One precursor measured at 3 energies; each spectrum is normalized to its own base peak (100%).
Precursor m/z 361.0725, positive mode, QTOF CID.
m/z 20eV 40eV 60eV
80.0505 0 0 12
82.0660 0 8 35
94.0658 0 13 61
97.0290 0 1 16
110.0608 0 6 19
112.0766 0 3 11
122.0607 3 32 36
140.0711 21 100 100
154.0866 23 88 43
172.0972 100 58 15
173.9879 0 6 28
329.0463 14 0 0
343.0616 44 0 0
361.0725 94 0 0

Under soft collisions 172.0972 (C8H14NO3+) leads; under hard collisions 140.0711 (C7H10NO2+) leads.
ADDUCT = [M+H]+
FRAGMENTS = 343.0616 C15H17Cl2N2O3+, 329.0463 C14H15Cl2N2O3+, 173.9879 C7H6Cl2N+, 172.0972 C8H14NO3+, 154.0866 C8H12NO2+, 140.0711 C7H10NO2+, 122.0607 C7H8NO+, 112.0766 C6H10NO+
FORMULA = C15H18Cl2N2O4
SMILES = COC(=O)C1CC(O)CN(CC(=O)Nc2cc(Cl)ccc2Cl)C1
NAME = methyl 1-{[(2,5-dichlorophenyl)carbamoyl]methyl}-5-hydroxypiperidine-3-carboxylate
